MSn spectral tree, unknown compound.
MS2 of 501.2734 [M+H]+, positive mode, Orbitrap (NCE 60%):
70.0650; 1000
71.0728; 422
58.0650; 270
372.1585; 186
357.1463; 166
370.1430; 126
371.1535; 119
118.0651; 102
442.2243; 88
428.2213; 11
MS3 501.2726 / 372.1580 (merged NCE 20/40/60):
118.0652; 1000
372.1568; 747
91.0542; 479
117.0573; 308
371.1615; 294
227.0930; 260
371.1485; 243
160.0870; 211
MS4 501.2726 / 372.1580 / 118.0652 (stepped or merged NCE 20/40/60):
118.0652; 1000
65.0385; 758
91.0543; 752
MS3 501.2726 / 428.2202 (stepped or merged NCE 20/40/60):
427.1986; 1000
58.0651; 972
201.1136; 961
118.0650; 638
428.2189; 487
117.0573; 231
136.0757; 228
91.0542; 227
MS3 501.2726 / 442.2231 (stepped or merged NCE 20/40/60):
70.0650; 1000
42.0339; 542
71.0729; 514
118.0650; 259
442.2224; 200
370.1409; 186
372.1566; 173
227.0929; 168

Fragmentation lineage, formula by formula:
C27H33N8O2+, minus C7H15NO gives C20H18N7O+, minus C12H10N6O gives C8H8N+
C27H33N8O2+, minus C3H7NO gives C24H26N7O+
Formula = C27H32N8O2
Class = Piperazines
Smiles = n1cc2c(=O)n(CC=C)n(-c3cccc(C(C)(C)O)n3)c2nc1Nc1ccc(N2CCN(C)CC2)cc1
